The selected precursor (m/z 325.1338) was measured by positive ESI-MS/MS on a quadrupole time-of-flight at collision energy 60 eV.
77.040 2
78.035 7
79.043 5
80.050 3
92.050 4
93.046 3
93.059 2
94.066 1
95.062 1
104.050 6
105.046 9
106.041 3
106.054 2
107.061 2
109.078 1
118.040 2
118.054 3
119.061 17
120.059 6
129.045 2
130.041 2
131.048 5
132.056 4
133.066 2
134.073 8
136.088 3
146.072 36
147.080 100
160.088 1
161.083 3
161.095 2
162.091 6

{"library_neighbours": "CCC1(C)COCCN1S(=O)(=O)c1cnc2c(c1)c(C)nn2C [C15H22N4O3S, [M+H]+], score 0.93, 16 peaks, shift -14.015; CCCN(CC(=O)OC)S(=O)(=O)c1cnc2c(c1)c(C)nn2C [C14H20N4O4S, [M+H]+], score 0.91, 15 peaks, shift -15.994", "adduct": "[M+H]+", "neutral_mass": "324.1256", "formula": "C14H20N4O3S", "precursor_ion": "C14H21N4O3S+", "smiles": "Cn1nc(C)c2cc(S(=O)(=O)N3CCOCC3(C)C)cnc21"}
